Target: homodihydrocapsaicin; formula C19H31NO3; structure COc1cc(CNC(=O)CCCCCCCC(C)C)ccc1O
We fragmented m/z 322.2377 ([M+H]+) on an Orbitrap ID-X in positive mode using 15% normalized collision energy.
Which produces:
big peaks (>30%): 137.059. mid-size peaks (5-30%): 198.185. small peaks (<5%): 322.238.
